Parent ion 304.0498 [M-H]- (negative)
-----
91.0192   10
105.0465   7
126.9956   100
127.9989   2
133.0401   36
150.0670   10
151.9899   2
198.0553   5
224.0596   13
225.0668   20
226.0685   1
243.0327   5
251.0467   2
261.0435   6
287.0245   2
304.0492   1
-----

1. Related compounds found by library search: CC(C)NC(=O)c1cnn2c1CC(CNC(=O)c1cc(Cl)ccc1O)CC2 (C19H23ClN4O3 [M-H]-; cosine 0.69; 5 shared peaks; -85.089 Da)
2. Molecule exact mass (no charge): 305.0567
3. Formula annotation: C14H12ClN3O3
4. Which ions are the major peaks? 225.0668 C13H9N2O2-; 133.0401 C7H5N2O-; 126.9956 C6H4ClO-
5. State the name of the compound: N-[4-(carbamoylamino)phenyl]-2-chloro-6-hydroxybenzamide
6. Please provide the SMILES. NC(=O)Nc1ccc(NC(=O)c2c(O)cccc2Cl)cc1
7. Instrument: Bruker timsTOF Pro 2
8. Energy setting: 40 eV
9. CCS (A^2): 169.9
